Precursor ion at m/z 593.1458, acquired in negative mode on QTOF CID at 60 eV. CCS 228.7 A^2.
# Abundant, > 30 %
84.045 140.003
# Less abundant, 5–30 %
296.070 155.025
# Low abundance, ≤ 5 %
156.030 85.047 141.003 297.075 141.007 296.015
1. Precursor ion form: [2M-H]-
2. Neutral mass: 297.0768
3. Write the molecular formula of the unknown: C14H16ClNO4
4. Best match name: 1-{[2-(2-chloro-4-methoxyphenyl)ethyl]carbamoyl}cyclopropane-1-carboxylic acid
5. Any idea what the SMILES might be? c1cc(CCNC(=O)C2(C(=O)O)CC2)c(Cl)cc1OC
